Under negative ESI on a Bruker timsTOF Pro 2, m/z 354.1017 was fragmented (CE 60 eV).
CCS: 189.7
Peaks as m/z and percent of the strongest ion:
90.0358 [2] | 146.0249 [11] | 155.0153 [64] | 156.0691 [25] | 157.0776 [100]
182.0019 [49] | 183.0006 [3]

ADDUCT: [M-H]-
FORMULA: C19H18ClN3O2
SMILES: COc1cc(Cl)c(C)cc1NC(=O)c1nc(-c2ccccc2)[nH]c1C
NAME: N-(4-chloro-2-methoxy-5-methylphenyl)-5-methyl-2-phenyl-1H-imidazole-4-carboxamide
